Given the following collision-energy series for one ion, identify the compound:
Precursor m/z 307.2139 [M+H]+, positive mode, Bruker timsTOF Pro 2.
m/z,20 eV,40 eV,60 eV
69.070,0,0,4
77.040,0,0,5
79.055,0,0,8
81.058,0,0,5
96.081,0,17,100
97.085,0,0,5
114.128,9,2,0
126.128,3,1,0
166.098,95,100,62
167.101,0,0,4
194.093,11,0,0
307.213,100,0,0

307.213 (C16H27N4O2+) dominates at low energy and 96.081 (C6H10N+) at high energy.
fragments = 194.093 C9H12N3O2+, 166.098 C8H12N3O+, 96.081 C6H10N+
formula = C16H26N4O2
smiles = N(CC(C)C)(C(=O)Cn1nc2n(c1=O)CCCCC2)C1CC1
